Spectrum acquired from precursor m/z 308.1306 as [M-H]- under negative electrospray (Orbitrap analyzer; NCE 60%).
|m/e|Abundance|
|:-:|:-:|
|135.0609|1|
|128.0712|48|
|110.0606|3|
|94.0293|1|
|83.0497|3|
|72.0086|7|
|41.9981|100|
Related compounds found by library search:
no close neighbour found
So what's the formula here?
C16H20FNO4
Q: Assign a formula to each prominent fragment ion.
128.0712 C6H10NO2-; 72.0086 C2H2NO2-; 41.9981 CNO-
Motif-indicating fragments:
41.9981 = cyanate
Candidate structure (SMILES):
C(c1cccc(F)c1)C(CNC(=O)C1CCCCO1)C(=O)O
Name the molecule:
2-[(3-fluorophenyl)methyl]-3-[(oxan-2-yl)formamido]propanoic acid
